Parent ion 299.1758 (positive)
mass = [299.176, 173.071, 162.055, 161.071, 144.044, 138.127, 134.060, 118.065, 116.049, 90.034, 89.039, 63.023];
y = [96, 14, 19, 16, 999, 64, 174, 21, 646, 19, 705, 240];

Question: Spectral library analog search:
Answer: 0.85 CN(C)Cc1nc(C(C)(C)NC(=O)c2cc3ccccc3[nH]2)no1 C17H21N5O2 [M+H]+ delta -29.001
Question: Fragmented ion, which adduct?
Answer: [M+H]+
Question: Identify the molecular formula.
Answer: C18H22N2O2
Question: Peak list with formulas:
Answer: 144.044 C9H6NO+, 116.049 C8H6N+, 63.023 C5H3+
Question: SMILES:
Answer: O=C(NCC1CCOC2(CCC2)C1)c1cc2ccccn2c1
Question: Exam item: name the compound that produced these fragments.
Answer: N-({5-oxaspiro[3.5]nonan-8-yl}methyl)indolizine-2-carboxamide
Question: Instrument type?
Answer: Orbitrap ID-X, MSn scans merged into one pseudo-MS2
Question: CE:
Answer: merged NCE 20/30/40/60
